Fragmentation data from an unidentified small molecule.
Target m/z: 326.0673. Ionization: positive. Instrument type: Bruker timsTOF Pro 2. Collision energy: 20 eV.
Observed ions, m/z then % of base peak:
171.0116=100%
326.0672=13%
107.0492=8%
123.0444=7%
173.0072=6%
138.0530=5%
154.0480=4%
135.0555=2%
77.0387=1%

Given [M+H]+, one obtains M = 326.0673 - 1.0073 = 325.0600 Da.
Taking C12H14F3NO4S from the 78 candidates at 10 ppm (+1.4 ppm error, RDBE 5).
Fragment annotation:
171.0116 C7H7O3S+, loss of C5H8F3NO
154.0480 C5H7F3NO+, loss of C7H8O3S
138.0530 C5H7F3N+, loss of C7H8O4S
107.0492 C7H7O+, loss of C5H8F3NO3S
Substructures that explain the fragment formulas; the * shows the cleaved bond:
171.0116 *S(=O)(=O)c1ccc(OC)cc1
154.0480 *N1CCC(O)(C(F)(F)F)C1
138.0530 *N1CCC(*)(C(F)(F)F)C1
107.0492 *c1ccc(OC)cc1
The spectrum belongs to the C12H14F3NO4S compound c1cc(OC)ccc1S(=O)(=O)N1CCC(O)(C(F)(F)F)C1.
